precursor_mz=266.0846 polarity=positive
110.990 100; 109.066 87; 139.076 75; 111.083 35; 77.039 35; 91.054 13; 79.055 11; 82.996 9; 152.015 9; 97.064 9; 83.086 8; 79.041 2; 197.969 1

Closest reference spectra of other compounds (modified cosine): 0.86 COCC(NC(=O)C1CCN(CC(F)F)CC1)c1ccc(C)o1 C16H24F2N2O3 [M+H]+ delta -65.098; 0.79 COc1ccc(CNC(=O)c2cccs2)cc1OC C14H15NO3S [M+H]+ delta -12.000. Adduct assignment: [M+H]+. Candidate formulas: C13H15NO3S (+0.2 ppm), C8H16ClN5OS (+3.5 ppm), C9H15NO8 (-9.2 ppm); 22 CHNOPSFCl formulas within 10 ppm. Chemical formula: C13H15NO3S. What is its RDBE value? 7. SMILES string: c1cc(C(COC)NC(=O)c2cccs2)oc1C. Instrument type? Bruker timsTOF Pro 2. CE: 40 eV. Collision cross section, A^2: 157.7.
